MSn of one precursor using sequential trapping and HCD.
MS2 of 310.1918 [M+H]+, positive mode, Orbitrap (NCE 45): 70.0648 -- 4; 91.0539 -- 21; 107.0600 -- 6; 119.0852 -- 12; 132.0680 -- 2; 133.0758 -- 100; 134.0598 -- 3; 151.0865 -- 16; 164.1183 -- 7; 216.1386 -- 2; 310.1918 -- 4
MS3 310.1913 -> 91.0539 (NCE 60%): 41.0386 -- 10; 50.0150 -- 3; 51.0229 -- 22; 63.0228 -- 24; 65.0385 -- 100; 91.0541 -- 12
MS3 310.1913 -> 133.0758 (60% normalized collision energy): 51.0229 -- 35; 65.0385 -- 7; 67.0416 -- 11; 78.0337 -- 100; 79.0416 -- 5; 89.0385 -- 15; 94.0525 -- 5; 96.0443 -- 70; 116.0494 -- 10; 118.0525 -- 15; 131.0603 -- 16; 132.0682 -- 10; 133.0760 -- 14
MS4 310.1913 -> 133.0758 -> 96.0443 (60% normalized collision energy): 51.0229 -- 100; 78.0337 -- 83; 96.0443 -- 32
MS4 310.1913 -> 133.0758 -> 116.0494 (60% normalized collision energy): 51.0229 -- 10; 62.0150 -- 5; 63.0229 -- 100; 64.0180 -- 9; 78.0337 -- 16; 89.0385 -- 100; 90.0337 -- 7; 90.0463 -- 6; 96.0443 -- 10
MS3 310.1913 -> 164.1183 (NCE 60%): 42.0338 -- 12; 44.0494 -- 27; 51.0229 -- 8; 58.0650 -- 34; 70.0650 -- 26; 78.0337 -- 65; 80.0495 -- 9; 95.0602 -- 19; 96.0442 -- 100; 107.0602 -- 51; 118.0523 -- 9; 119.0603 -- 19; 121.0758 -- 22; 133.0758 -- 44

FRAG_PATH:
C19H24N3O+ -(C12H17N3O)-> C7H7+
C19H24N3O+ -(C11H15NO)-> C8H9N2+ -(H3N)-> C8H6N+
C19H24N3O+ -(C10H10O)-> C9H14N3+
Determine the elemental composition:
C19H23N3O
SMILES:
CCC(C(=O)N(C)C1CN(c2ccccn2)C1)c1ccccc1
